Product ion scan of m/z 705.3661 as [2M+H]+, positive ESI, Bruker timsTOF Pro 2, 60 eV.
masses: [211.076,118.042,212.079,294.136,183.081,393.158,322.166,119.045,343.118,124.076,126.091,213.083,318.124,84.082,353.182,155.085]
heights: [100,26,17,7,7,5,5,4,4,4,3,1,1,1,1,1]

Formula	C21H24N2O3
Groups	amide; benzene ring; piperidine
Smiles	CC(=O)N1CCC(NC(=O)c2ccc(COc3ccccc3)cc2)CC1
